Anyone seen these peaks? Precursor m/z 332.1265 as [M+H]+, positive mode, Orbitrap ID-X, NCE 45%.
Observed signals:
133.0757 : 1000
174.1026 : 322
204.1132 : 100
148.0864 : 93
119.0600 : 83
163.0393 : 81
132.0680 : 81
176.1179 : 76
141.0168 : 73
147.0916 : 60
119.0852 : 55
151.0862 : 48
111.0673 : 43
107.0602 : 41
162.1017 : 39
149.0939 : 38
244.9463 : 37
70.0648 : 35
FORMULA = C16H18ClN5O
SMILES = Cc1ccc(N2CC(N(C)C(=O)Nc3ccccc3Cl)C2)nn1
